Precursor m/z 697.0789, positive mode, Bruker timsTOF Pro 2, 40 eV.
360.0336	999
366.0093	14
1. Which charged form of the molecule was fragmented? [2M+Na]+
2. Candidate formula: C15H15NO4S2
